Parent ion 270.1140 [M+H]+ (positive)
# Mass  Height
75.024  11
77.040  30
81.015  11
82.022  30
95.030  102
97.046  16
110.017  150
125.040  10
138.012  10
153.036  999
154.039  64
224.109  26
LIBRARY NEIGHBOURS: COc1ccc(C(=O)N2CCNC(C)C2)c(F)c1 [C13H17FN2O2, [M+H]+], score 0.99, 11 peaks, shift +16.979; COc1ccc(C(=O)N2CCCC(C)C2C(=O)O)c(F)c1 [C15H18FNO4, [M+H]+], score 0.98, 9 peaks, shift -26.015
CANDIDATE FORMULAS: C13H16FNO4 (+1.4 ppm), C9H21ClN3O2P (+2.7 ppm), C9H15N7OS (+3.1 ppm), C14H12FN5 (-3.5 ppm), C10H16N5O2P (+9.5 ppm); 19 CHNOPSFCl formulas within 10 ppm
FORMULA: C13H16FNO4
SMILES: O=C(NC(C(=O)O)C(C)C)c1ccc(OC)cc1F
NAME: (2S)-2-[(2-fluoro-4-methoxyphenyl)formamido]-3-methylbutanoic acid
INSTRUMENT: Bruker timsTOF Pro 2
COLLISION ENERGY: stepped 20/40/60 eV
CCS: 156.3
